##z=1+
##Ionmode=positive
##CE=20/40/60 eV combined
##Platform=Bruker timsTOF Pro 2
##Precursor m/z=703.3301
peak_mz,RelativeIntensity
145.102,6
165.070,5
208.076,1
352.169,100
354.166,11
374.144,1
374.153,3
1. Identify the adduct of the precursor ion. [2M+H]+
2. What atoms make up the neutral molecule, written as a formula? C17H25N3O3S
3. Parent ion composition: C34H51N6O6S2+
4. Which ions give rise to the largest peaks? 145.102 C11H13+
5. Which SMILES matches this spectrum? CS(=O)(=O)N1CC(CNC(=O)NCC2CCCc3ccccc32)C1
